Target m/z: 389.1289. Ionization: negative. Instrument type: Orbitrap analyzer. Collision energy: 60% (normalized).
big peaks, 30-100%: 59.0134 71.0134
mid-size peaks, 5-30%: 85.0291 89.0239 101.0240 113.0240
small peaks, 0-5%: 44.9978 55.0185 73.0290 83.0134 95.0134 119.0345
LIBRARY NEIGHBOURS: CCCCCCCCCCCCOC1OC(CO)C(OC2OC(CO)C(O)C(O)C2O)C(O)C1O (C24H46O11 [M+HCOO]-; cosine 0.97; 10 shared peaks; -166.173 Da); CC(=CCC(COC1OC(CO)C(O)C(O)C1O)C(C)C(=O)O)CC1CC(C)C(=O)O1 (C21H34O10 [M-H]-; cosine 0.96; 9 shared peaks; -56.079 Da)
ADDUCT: [M+HCOO]-
FORMULA: C12H24O11
RDBE: 1
NP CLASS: Carbohydrates / Saccharides / Disaccharides
SMILES: OCC(O)C(O)C(OC1OC(CO)C(O)C(O)C1O)C(O)CO
REPORTED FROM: Helianthus annuus
